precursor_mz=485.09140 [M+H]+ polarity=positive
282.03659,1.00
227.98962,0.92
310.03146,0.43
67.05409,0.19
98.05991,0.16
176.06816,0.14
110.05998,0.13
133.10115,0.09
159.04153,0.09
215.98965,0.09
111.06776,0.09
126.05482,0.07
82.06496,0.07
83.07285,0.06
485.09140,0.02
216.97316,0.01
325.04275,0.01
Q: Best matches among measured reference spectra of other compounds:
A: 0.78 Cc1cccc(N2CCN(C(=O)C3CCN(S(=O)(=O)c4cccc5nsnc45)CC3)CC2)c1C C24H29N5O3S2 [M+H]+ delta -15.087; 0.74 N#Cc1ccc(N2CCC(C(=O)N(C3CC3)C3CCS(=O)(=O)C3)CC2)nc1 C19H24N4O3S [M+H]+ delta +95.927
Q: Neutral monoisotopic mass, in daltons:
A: 484.0851
Q: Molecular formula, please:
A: C20H19F3N4O3S2
Q: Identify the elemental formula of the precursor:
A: C20H20F3N4O3S2+
Q: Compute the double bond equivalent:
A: 12
Q: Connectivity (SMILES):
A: O=C(NCc1cccc(C(F)(F)F)c1)C1CCN(S(=O)(=O)c2cccc3nsnc23)CC1
Q: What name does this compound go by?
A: 1-(2,1,3-benzothiadiazol-4-ylsulfonyl)-N-[3-(trifluoromethyl)benzyl]-4-piperidinecarboxamide
Q: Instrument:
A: Orbitrap ID-X
Q: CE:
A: NCE 30
